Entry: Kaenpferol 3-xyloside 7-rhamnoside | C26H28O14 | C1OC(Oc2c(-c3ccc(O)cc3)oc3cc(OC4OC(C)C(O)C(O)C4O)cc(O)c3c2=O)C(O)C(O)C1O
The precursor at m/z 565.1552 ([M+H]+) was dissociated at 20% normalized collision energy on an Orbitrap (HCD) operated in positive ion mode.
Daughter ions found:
287.055 999
433.113 332
73.028 60
